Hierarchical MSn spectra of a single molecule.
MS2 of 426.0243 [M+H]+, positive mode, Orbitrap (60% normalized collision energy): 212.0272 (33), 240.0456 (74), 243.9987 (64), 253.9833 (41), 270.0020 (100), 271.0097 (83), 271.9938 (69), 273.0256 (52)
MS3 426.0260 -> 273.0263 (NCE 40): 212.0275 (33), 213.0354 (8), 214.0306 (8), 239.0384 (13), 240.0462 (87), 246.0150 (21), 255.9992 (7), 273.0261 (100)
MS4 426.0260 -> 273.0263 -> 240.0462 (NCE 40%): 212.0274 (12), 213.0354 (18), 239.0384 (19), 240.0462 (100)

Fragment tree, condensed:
C19H13ClN5OS2+ -(C7H4ClNO)-> C12H9N4S2+ -(HS)-> C12H8N4S+
Question: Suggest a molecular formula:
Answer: C19H12ClN5OS2
Question: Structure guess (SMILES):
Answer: N#Cc1c(N)nc2sc(C(=O)Nc3ccc(Cl)cc3)c(N)c2c1-c1cccs1
